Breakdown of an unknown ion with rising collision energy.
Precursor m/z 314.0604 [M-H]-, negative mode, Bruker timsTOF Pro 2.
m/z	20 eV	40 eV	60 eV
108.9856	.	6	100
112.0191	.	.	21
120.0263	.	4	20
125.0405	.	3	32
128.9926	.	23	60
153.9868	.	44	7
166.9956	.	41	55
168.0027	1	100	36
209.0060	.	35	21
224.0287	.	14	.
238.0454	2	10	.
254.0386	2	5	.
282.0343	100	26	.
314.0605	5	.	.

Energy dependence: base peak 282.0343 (C13H10ClFNO3-) at low CE -> 108.9856 (C6H2Cl-) at high CE.
Fragments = 282.0343 C13H10ClFNO3-; 238.0454 C12H10ClFNO-; 224.0287 C11H8ClFNO-; 168.0027 C8H4ClFN-; 166.9956 C8H3ClFN-; 153.9868 C7H2ClFN-; 128.9926 C6H3ClF-; 120.0263 C7H3FN-
Formula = C14H15ClFNO4
Smiles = COC(=O)C(NC(=O)C1CCOC1)c1ccc(Cl)c(F)c1
